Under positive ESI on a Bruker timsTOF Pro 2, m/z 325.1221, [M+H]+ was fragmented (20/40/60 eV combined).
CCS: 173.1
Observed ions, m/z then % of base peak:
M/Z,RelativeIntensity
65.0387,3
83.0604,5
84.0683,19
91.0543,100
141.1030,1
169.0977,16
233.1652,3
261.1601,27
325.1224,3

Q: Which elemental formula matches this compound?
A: C15H20N2O4S
Q: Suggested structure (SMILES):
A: O=C1OCCC1N1CCN(S(=O)(=O)Cc2ccccc2)CC1
